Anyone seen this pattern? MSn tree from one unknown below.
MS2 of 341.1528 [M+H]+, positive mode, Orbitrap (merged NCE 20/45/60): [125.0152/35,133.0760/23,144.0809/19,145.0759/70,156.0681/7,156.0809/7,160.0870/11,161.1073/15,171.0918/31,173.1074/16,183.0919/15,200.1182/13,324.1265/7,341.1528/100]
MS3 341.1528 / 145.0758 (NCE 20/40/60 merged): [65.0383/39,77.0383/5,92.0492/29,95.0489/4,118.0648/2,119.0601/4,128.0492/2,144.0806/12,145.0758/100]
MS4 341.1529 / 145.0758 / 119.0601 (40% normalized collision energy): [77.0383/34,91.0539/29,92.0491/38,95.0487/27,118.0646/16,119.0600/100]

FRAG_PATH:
C19H22ClN4+, minus C10H13ClN2 gives C9H9N2+, minus C2H2 gives C7H7N2+
formula: C19H21ClN4
name: Liproxstatin-1
smiles: C1CC2(CCN1)Nc1ccccc1NC2=NCc1cccc(Cl)c1
